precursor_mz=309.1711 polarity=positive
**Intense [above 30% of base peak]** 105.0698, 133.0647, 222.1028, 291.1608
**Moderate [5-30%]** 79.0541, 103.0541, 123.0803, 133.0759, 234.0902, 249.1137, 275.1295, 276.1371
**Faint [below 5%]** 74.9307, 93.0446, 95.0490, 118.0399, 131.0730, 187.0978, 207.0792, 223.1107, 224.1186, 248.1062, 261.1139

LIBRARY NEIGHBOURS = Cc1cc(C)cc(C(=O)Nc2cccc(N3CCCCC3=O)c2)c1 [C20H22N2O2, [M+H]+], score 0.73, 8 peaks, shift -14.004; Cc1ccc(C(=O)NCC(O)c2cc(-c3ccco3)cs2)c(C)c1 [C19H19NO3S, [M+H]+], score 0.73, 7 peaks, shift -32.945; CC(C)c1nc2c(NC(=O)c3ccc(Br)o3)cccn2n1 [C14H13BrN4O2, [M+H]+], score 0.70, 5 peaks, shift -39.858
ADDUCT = [M+H]+
FORMULA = C18H20N4O
FRAGMENTS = 291.1608 C18H19N4+; 276.1371 C17H16N4+; 275.1295 C17H15N4+; 249.1137 C15H13N4+; 133.0647 C9H9O+; 118.0399 C6H4N3+; 105.0698 C8H9+; 103.0541 C8H7+
RDBE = 11
SMILES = c1(C)cc(C(=O)Nc2cccn3nc(C(C)C)nc23)ccc1C
NAME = 3,4-DIMETHYL-N-[2-(PROPAN-2-YL)-[1,2,4]TRIAZOLO[1,5-A]PYRIDIN-8-YL]BENZAMIDE
INSTRUMENT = Orbitrap ID-X
COLLISION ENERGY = NCE 60
